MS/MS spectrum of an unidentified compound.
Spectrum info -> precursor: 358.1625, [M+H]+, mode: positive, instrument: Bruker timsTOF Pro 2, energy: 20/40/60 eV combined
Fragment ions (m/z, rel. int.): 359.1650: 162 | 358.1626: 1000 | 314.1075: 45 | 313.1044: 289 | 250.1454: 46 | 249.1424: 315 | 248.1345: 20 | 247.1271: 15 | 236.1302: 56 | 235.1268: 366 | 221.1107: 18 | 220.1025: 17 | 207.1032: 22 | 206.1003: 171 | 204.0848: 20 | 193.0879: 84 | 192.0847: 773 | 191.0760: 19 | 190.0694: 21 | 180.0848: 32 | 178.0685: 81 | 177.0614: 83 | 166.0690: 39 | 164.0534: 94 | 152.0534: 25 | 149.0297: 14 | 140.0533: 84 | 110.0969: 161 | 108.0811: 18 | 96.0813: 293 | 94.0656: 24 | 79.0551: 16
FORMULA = C16H27N3O2S2
GROUPS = tertiary amine; sulfonamide; piperidine; thiazole
SMILES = CN(C)S(=O)(=O)CCN1CCC(c2nc3c(s2)CCCC3)CC1
NAME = N,N-dimethyl-2-[4-(4,5,6,7-tetrahydro-1,3-benzothiazol-2-yl)piperidin-1-yl]ethane-1-sulfonamide
